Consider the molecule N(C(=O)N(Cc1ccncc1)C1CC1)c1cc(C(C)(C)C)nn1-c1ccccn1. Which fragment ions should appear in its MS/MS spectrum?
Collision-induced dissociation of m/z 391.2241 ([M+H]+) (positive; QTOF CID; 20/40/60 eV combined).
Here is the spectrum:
| m/z | rel. int. |
|---|---|
| 243.1257 | 999 |
| 149.1082 | 222 |
| 187.0626 | 104 |
| 92.0500 | 68 |
| 119.0611 | 56 |
| 147.0924 | 29 |
| 144.0567 | 27 |
| 78.0343 | 22 |
| 228.1012 | 20 |
Collision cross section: 210.0
